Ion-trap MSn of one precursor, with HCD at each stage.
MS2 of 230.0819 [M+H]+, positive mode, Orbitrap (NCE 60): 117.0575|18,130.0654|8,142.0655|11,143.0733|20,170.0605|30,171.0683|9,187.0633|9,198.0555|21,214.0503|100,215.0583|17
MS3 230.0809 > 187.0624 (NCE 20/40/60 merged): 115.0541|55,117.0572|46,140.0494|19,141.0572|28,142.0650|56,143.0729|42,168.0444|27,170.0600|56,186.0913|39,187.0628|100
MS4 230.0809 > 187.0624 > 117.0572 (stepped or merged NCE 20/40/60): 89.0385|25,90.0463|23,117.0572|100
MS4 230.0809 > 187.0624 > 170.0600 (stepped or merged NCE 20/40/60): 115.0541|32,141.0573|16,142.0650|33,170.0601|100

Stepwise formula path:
C13H12NO3+ -(C2H3O)-> C11H9NO2+ -(HO)-> C11H8NO+
formula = C13H11NO3
smiles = COc1ccc(C(=O)O)cc1-c1ccccn1
